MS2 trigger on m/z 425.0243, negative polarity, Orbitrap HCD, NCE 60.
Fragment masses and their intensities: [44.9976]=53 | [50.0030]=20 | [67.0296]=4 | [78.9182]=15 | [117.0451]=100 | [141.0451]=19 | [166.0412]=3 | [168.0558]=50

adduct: [M+HCOO]-
fragments: 168.0558 C10H6N3-; 141.0451 C9H5N2-; 78.9182 Br-; 67.0296 C3H3N2-; 50.0030 C3N-
formula: C18H13BrN4O
rdbe: 14
groups: amide; nitrile; benzene ring; imidazole; aryl bromide
smiles: N(C(=O)c1cn(-c2ccc(C#N)cc2)cn1)c1ccc(Br)c(C)c1
